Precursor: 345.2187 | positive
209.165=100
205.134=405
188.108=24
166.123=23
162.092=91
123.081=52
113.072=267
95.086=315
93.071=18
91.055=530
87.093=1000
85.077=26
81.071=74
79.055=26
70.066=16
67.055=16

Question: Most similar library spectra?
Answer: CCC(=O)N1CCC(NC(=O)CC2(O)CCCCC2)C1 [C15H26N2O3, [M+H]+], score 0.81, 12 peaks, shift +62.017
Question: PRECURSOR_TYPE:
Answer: [M+H]+
Question: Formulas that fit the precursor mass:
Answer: C12H30ClFN6O2 (+3.3 ppm), C20H28N2O3 (+4.2 ppm), C13H25FN8O2 (+8.6 ppm), C12H27F3N6O2 (-9.7 ppm); 27 CHNOPSFCl formulas within 10 ppm
Question: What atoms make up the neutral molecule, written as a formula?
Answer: C20H28N2O3
Question: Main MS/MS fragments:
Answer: 205.134 C12H17N2O+, 91.055 C7H7+, 87.093 C4H11N2+
Question: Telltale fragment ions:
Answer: 91.055 = benzyl/tropylium
Question: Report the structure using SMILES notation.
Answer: O=C(Cc1ccccc1)N1CCN(C(=O)CC2(O)CCCCC2)CC1
Question: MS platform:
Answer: Bruker timsTOF Pro 2
Question: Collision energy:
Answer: 40 eV
